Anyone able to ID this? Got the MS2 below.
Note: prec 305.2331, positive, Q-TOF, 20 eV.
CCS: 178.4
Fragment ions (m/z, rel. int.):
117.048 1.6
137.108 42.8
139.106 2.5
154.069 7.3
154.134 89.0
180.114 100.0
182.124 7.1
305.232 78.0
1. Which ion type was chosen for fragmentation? [M+H-H2O]+
2. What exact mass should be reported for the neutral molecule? 322.2369
3. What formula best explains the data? C17H30N4O2
4. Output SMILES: CC(C)Cn1ccnc1CNC(=O)NCC1(O)CCCCCC1
